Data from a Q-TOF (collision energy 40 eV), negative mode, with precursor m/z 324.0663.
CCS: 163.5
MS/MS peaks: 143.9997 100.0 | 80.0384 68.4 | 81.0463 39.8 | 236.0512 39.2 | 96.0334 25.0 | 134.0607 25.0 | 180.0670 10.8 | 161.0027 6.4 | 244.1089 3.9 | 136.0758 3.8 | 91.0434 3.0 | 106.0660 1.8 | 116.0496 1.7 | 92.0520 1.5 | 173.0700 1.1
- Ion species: [M-H]-
- Formula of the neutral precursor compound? C13H15N3O5S
- Write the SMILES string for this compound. Cc1[nH]ncc1S(=O)(=O)N(CCO)c1ccccc1C(=O)O
